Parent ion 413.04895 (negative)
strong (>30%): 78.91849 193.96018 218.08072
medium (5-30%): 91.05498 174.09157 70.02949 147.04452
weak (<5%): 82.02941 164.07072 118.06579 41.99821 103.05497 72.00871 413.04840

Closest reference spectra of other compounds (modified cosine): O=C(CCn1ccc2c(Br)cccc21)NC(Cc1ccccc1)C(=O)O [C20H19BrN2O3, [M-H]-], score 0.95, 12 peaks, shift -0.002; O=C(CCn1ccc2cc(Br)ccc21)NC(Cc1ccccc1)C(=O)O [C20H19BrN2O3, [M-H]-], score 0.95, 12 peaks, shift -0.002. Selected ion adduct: [M-H]-. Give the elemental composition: C20H19BrN2O3. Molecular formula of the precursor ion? C20H18BrN2O3-. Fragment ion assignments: 218.08072 C12H12NO3-; 193.96018 C8H5BrN-; 174.09157 C11H12NO-; 147.04452 C9H7O2-; 91.05498 C7H7-; 82.02941 C4H4NO-; 78.91849 Br-; 70.02949 C3H4NO-. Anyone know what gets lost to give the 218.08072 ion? C8H6BrN. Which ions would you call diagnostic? 78.91849 = bromide; 41.99821 = cyanate. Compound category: Carboxylic acids and derivatives / Amino acids, peptides, and analogues. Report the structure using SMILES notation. O=C(CCn1ccc2ccc(Br)cc21)NC(Cc1ccccc1)C(=O)O. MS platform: Orbitrap ID-X, MSn scans merged into one pseudo-MS2. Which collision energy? stepped or merged NCE 20/30/40/60.
